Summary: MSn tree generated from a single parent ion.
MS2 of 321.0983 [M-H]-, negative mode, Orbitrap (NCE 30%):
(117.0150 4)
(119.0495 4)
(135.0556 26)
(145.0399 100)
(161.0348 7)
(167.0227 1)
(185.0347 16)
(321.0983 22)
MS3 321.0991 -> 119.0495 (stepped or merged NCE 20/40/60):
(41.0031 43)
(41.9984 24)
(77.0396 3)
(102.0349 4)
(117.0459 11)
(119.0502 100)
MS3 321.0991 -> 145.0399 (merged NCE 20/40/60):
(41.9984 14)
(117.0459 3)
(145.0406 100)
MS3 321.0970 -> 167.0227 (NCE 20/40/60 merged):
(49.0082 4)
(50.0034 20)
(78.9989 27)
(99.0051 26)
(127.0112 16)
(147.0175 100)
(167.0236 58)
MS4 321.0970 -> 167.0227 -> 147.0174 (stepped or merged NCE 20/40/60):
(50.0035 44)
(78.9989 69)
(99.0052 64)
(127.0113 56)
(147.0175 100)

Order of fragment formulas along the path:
C17H13N4O3- -(C9H8N2O2)-> C8H5N2O-
Neutral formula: C17H14N4O3
Translate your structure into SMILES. O=C(Cn1cnc2ccccc2c1=O)NNC(=O)c1ccccc1
